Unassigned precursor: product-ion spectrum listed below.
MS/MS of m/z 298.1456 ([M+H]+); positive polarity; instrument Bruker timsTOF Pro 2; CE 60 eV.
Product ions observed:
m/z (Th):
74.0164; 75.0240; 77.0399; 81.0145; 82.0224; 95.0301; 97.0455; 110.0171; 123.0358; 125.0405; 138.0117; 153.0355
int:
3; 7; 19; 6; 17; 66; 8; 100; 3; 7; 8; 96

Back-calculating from [M+H]+, 298.1456 - 1.0073 yields a neutral mass of 297.1383 Da.
We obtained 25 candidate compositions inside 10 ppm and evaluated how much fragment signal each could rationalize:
C8H20FN7O2S 0.0 ppm, 74%
C12H21F2NO5 -1.5 ppm, 97%
C15H20FNO4 +2.3 ppm, 99%
C8H17F2N7O3 +7.5 ppm, 99%
C15H21ClFN3 -8.3 ppm, 100%
Fragment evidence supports C15H20FNO4 and C15H21ClFN3 equally; accepted formula C15H20FNO4 at +2.3 ppm with RDBE 6.
Sub-formulas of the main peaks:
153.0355 C8H6FO2+, loss of C7H15NO2
138.0117 C7H3FO2+, loss of C8H18NO2
125.0405 C7H6FO+, loss of C8H15NO3
110.0171 C6H3FO+, loss of C9H18NO3
97.0455 C6H6F+, loss of C9H15NO4
95.0301 C6H4F+, loss of C9H17NO4
82.0224 C5H3F+, loss of C10H18NO4
We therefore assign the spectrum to COc1ccc(C(=O)N(CC(=O)O)CC(C)(C)C)c(F)c1, a compound of formula C15H20FNO4.
Isomers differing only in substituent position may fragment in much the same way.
